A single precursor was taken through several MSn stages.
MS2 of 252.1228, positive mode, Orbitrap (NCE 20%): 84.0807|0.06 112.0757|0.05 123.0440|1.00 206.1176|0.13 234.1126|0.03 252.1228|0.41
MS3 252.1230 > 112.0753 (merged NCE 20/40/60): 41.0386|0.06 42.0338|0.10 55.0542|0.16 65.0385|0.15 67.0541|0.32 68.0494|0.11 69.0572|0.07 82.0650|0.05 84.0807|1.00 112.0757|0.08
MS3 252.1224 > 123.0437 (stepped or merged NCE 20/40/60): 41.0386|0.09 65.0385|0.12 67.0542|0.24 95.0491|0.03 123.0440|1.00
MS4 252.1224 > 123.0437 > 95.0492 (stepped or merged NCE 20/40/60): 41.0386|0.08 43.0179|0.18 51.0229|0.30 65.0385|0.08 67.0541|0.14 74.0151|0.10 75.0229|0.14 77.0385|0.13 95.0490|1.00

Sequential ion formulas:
C13H18NO4+ -(C7H8O3)-> C6H10NO+
C13H18NO4+ -(C6H11NO2)-> C7H7O2+ -(CO)-> C6H7O+
- Selected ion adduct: [M+H]+
- So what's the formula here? C13H17NO4
- Structural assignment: C1N(C(=O)c2oc(C)cc2C)CCC1(C)C(=O)O
- Identify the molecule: 1-(3,5-dimethylfuran-2-carbonyl)-3-methylpyrrolidine-3-carboxylic acid
